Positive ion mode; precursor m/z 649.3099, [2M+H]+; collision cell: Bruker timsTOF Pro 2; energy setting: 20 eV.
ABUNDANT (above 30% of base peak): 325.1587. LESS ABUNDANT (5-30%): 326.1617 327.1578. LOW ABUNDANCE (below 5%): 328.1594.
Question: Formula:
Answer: C16H24N2O3S
